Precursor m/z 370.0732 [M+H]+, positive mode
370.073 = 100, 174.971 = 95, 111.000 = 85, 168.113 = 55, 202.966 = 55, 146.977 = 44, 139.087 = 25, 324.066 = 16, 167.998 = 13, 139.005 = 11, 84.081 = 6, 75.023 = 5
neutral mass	369.0647
formula	C16H17Cl2N3O3
fragments	202.966 C8H5Cl2O2+; 174.971 C7H5Cl2O+; 168.113 C8H14N3O+; 146.977 C6H5Cl2+; 111.000 C6H4Cl+
rdbe	9
groups	carboxylic acid, tertiary amine, benzene ring, piperidine, aryl chloride
smiles	c1(Cl)ccc(C(C(=O)O)N2CCCC(c3nc(C)no3)C2)c(Cl)c1
instrument	Bruker timsTOF Pro 2
collision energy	20/40/60 eV combined
ccs	183.5
